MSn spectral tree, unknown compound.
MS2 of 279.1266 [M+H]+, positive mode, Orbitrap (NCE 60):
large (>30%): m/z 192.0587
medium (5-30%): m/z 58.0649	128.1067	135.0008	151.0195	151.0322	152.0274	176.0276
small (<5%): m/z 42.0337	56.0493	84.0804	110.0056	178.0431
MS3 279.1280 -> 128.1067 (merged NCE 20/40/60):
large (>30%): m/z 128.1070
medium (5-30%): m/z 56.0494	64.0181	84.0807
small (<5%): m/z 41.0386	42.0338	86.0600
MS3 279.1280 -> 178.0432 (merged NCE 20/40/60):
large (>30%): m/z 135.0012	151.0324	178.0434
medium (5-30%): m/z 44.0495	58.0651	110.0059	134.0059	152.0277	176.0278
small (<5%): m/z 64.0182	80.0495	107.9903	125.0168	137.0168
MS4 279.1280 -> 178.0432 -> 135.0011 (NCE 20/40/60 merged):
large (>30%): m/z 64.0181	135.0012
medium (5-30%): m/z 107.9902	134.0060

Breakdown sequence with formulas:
C13H19N4OS+ -(C6H5N3S)-> C7H14NO+
C13H19N4OS+ -(C5H11NO)-> C8H8N3S+ -(C2H5N)-> C6H3N2S+
Candidate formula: C13H18N4OS. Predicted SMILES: CC(CN1CCOCC1)Nc1ncnc2sccc12.
